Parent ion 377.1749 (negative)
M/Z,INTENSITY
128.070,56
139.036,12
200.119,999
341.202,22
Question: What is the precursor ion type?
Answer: [M+Cl]-
Question: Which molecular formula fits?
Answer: C19H26N4O2
Question: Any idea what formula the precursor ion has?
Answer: C19H26ClN4O2-
Question: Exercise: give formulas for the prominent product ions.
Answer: 200.119 C12H14N3-; 128.070 C6H10NO2-
Question: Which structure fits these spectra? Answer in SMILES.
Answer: O=C(CCN1CCC(c2nc3ccccc3[nH]2)CC1)N1CCOCC1
Question: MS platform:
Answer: Bruker timsTOF Pro 2
Question: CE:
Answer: 40 eV
Question: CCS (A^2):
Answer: 192.7
